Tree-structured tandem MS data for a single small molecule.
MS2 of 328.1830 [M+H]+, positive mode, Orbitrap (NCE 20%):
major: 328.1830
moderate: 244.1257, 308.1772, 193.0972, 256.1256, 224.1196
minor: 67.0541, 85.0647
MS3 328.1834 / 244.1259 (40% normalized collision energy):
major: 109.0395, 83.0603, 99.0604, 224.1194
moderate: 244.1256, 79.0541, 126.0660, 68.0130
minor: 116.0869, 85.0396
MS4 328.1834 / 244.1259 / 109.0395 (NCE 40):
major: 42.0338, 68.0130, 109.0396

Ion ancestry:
C16H24F2N3O2+, minus C5H8O gives C11H16F2N3O+, minus C6H11F2N gives C5H5N2O+
Formula: C16H23F2N3O2
Smiles: Cc1c(C(=O)NC2CCC(F)(F)CC2)cnn1C1CCOCC1
